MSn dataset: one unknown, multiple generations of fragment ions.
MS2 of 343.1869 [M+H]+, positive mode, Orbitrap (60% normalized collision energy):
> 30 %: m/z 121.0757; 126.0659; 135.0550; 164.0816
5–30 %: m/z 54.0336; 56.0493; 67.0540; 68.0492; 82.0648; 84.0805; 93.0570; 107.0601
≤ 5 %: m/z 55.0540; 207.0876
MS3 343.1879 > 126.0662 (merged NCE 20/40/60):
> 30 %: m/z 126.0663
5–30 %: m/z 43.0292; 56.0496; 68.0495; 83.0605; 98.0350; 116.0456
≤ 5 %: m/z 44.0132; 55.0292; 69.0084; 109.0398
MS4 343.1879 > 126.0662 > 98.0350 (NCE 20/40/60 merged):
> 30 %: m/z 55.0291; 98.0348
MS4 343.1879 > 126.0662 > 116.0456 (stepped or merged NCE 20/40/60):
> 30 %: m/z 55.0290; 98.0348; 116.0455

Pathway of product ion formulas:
C17H23N6O2+ -(C12H15N3O)-> C5H8N3O+ -(C2H4)-> C3H4N3O+
1. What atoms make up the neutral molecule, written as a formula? C17H22N6O2
2. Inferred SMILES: n1c(C2CC2)[nH]c(=O)n1C1CCN(C(=O)NCc2ccncc2)CC1
